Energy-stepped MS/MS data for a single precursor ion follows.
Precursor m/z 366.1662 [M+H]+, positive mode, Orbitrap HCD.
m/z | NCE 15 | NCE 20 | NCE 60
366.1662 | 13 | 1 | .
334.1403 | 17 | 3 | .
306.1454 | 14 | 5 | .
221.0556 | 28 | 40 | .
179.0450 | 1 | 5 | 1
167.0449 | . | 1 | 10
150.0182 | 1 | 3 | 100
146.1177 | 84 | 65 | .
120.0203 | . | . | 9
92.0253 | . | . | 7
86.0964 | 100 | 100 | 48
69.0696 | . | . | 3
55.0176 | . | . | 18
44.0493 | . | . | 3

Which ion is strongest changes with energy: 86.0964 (C5H12N+) at the low end, 150.0182 (C7H4NO3+) at the high end.
Which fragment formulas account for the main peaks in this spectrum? 334.1403 C16H20N3O5+; 306.1454 C15H20N3O4+; 221.0556 C10H9N2O4+; 150.0182 C7H4NO3+; 146.1177 C7H16NO2+; 86.0964 C5H12N+; 55.0176 C3H3O+. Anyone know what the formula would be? C17H23N3O6. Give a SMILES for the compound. COC(=O)C(CC(C)C)NC(=O)CCNC(=O)c1ccc([N+](=O)[O-])cc1.
